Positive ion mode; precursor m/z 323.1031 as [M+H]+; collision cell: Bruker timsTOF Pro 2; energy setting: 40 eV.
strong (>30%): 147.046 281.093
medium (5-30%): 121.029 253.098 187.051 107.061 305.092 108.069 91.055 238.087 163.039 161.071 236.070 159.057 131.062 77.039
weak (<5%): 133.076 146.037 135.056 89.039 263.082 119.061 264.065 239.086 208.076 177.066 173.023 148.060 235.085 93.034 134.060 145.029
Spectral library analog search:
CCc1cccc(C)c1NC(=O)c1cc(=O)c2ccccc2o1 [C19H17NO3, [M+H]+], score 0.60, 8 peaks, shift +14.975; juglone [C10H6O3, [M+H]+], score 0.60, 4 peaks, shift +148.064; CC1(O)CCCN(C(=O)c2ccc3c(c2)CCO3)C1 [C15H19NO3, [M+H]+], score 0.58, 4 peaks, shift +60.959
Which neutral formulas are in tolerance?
C18H14N2O4 (+1.4 ppm), C16H16F2N2OS (+2.1 ppm), C7H15F4N6O2P (+8.7 ppm); 71 CHNOPSFCl formulas within 10 ppm
Empirical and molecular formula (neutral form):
C18H14N2O4
Major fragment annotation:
305.092 C18H13N2O3+, 281.093 C16H13N2O3+, 253.098 C15H13N2O2+, 147.046 C9H7O2+, 107.061 C6H7N2+
Does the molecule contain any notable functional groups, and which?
amide; benzene ring
Any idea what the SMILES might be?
CC(=O)Nc1ccc(NC(=O)c2cc(=O)c3ccccc3o2)cc1
